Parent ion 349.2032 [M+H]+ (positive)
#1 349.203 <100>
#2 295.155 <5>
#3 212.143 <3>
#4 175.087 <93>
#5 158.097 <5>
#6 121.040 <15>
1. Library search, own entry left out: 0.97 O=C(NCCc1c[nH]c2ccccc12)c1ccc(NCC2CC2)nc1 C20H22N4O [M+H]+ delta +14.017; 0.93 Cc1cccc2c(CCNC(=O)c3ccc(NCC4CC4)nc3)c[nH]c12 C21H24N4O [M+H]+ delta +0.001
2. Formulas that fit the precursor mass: C18H25FN4O2 (-0.7 ppm), C21H24N4O (+2.6 ppm), C16H24F4N4 (+6.4 ppm), C14H21FN10 (+7.0 ppm), C18H28N4OS (-7.1 ppm); 32 CHNOPSFCl formulas within 10 ppm
3. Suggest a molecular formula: C21H24N4O
4. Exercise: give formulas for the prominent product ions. 295.155 C17H19N4O+, 175.087 C10H11N2O+, 158.097 C11H12N+, 121.040 C6H5N2O+
5. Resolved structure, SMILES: c1cc(NCC2CC2)ncc1C(=O)NCCc1c[nH]c2ccc(C)cc12
6. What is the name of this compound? 6-[(cyclopropylmethyl)amino]-N-[2-(5-methyl-1H-indol-3-yl)ethyl]pyridine-3-carboxamide
7. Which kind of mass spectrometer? Bruker timsTOF Pro 2
8. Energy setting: 20 eV
9. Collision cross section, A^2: 186.8
